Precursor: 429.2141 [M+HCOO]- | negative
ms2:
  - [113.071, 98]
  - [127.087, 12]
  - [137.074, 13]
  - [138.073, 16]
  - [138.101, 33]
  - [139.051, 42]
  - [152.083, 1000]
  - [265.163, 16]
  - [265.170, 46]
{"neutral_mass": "384.2161", "candidate_formulas": "C21H28N4O3 (-0.6 ppm), C16H28F4N4O2 (+2.8 ppm), C13H29FN6O6 (+6.9 ppm); 59 CHNOPSFCl formulas within 10 ppm", "formula": "C21H28N4O3", "precursor_ion": "C22H29N4O5-", "fragments": "152.083 C7H10N3O-; 139.051 C6H7N2O2-; 113.071 C5H9N2O-", "smiles": "c1cccc(CC(=O)N2CCCC2C(=O)NCc2c(CC)nn(C)c2OC)c1", "instrument": "Bruker timsTOF Pro 2", "collision_energy": "60 eV", "ccs": "202.5"}
